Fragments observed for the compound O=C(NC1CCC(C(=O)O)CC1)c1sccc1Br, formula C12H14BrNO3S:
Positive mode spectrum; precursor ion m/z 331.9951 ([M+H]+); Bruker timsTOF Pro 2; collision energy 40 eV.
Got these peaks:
Masse 205.9280 Int. 740 <C5H5BrNOS+>
Masse 188.9007 Int. 999 <C5H2BrOS+>
Masse 171.0505 Int. 160
Masse 162.9194 Int. 51
Masse 109.0650 Int. 36 <C7H9O+>
Masse 81.0704 Int. 548 <C6H9+>
Masse 79.0554 Int. 147 <C6H7+>
Masse 74.0080 Int. 47
